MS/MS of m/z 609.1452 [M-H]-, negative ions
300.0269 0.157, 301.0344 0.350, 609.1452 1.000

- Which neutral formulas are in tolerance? C28H36ClF4O2PS2 (+0.9 ppm), C27H30O16 (-1.5 ppm), C22H29F6N2O9P (+1.6 ppm); 510 CHNOPSFCl formulas within 5 ppm
- What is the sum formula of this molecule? C27H30O16
- Chemical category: Flavonoids / Flavonoid glycosides
- Which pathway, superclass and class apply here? Shikimates and Phenylpropanoids; Flavonoids
- Can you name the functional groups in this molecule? phenol; alcohol; glycoside; benzene ring
- What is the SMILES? CC1OC(OCC2OC(Oc3c(-c4ccc(O)c(O)c4)oc4cc(O)cc(O)c4c3=O)C(O)C(O)C2O)C(O)C(O)C1O
- Compound: RUTIN
- Natural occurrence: Hypericum perforatum, Styphnolobium japonicum and 668 more
- Which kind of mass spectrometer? Orbitrap ID-X
- Collision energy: NCE 20
